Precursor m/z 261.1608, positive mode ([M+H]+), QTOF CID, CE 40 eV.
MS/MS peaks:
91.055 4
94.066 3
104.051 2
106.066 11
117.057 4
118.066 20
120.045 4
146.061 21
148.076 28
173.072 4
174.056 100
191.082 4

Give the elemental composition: C15H20N2O2. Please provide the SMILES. CCC(CC)NC(=O)c1ccc2c(c1)CCC(=O)N2. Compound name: 2-oxo-N-(pentan-3-yl)-1,2,3,4-tetrahydroquinoline-6-carboxamide.
